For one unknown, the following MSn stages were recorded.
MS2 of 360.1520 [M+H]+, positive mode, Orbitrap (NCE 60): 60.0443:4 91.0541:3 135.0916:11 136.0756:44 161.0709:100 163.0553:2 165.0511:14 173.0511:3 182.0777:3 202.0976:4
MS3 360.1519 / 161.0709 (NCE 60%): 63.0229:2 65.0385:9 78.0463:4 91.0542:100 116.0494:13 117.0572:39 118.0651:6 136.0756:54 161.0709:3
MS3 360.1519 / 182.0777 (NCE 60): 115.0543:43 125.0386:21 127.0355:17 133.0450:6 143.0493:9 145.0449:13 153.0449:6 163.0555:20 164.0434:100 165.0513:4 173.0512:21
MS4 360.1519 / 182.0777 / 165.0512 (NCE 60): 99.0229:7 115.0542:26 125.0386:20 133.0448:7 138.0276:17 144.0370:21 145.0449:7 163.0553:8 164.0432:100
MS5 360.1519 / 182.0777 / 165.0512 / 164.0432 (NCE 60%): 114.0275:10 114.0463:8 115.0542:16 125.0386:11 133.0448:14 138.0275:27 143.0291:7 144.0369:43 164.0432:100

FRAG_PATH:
C19H20F2N3O2+, minus C10H11F2NO gives C9H9N2O+
C19H20F2N3O2+, minus C9H10N2O2 gives C10H10F2N+, minus H3N gives C10H7F2+, minus H gives C10H6F2+
1. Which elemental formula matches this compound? C19H19F2N3O2
2. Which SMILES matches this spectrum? O=C(Nc1ccc2c(n1)CCC2)N1CC(O)CC1c1ccc(F)c(F)c1
